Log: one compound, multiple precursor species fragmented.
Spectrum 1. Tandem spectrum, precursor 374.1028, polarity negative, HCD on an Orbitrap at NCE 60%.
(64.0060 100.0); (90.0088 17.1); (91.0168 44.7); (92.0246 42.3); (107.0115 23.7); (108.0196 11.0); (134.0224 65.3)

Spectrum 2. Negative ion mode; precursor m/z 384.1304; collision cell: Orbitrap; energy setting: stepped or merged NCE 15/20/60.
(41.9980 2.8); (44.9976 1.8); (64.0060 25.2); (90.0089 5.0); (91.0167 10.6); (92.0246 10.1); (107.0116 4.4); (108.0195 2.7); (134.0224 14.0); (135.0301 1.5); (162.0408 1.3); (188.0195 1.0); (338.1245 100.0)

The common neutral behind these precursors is 339.1334 from 374.1028 as [M+Cl]-, 339.1322 from 384.1304 as [M+HCOO]-.
Formula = C17H17N5O3
Smiles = CCOc1nccn2c(CNC(=O)c3ccc(C(C)=O)cc3)nnc12
